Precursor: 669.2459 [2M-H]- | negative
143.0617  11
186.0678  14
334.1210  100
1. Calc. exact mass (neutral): 335.1270
2. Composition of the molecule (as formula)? C19H17N3O3
3. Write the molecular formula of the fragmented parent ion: C38H33N6O6-
4. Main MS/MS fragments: 334.1210 C19H16N3O3-, 186.0678 C10H8N3O-, 143.0617 C9H7N2-
5. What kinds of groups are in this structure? carboxylic acid; amide; benzene ring; pyrazole
6. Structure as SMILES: O=C(O)CC(NC(=O)c1ccn(-c2ccccc2)n1)c1ccccc1
7. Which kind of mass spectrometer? Bruker timsTOF Pro 2
8. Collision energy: stepped 20/40/60 eV
9. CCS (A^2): 245.6
